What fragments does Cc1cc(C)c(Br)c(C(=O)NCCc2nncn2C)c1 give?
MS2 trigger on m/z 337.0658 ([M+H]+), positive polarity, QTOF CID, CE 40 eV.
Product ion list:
strong (>30%): 210.976 [C9H8BrO+] 182.981 [C8H8Br+] 110.072 [C5H8N3+]
medium (5-30%): 104.063 [C8H8+]
weak (<5%): 103.055 [C8H7+]
Collision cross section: 170.7
